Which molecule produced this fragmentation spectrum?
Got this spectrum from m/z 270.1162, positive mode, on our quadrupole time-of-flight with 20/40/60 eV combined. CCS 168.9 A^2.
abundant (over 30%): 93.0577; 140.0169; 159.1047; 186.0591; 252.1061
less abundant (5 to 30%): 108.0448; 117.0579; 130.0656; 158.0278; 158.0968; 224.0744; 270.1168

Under [M+H]+, neutral M equals 270.1162 - 1.0073 = 269.1089 Da.
Mass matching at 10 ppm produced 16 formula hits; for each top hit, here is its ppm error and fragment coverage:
C11H13F2N5O +0.4 ppm, 91%
C13H19NO3S +1.3 ppm, 100%
C14H12FN5 +4.6 ppm, 58%
Best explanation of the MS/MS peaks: C13H19NO3S (+1.3 ppm, RDBE 5).
Working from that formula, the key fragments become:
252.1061 C13H18NO2S+, loss of water (H2O)
224.0744 C11H14NO2S+, loss of C2H6O
186.0591 C8H12NO2S+, loss of C5H8O
159.1047 C11H13N+, loss of C2H7O3S
158.0968 C11H12N+, loss of C2H8O3S
140.0169 C6H6NOS+, loss of C7H14O2
130.0656 C9H8N+, loss of C4H12O3S
117.0579 C8H7N+, loss of C5H13O3S
93.0577 C6H7N+, loss of C7H13O3S
Fragment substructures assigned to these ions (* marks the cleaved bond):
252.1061 *C1CCCC1Nc1ccc(S(=O)(=O)CC)cc1
186.0591 *Nc1ccc(S(=O)(=O)CC)cc1
159.1047 *c1ccc(NC2CCCC2*)cc1
158.0968 *c1ccc(NC2CCCC2*)cc1
The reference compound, CCS(=O)(=O)c1ccc(NC2CCCC2O)cc1, has the formula C13H19NO3S.
